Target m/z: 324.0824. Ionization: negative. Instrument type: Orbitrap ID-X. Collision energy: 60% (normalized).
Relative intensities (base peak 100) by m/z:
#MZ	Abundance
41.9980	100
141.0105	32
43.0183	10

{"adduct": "[M-H]-", "candidate_formulas": "C8H15F4N3O6 (-0.1 ppm), C14H16FN3O3S (+0.1 ppm), C14H14ClF2N5 (-2.8 ppm), C11H17F2N3O4S (-3.4 ppm); 34 CHNOPSFCl formulas within 5 ppm", "formula": "C14H16FN3O3S", "fragments": "43.0183 C2H3O-; 41.9980 CNO-", "diagnostic_ions": "41.9980 = cyanate", "smiles": "CCOCCSc1nnc(CNC(=O)c2ccc(F)cc2)o1"}
